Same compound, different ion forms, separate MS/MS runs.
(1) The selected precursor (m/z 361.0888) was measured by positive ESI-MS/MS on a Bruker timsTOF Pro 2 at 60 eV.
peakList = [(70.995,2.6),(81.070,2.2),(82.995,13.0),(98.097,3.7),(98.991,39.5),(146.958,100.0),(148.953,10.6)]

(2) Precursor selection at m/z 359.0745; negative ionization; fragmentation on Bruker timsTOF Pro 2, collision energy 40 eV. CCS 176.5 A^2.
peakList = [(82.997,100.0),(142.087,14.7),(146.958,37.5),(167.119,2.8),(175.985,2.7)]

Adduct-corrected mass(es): 360.0815 from 361.0888 as [M+H]+, 360.0818 from 359.0745 as [M-H]-.
Neutral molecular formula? C14H20N2O5S2. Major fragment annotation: from the [M+H]+ precursor, 146.958 C4H3O2S2+; 98.097 C6H12N+; 82.995 C4H3S+. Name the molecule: 1-[2-(N-methylthiophene-2-sulfonamido)acetamido]cyclohexane-1-carboxylic acid. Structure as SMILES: C1(NC(=O)CN(C)S(=O)(=O)c2cccs2)(C(=O)O)CCCCC1.
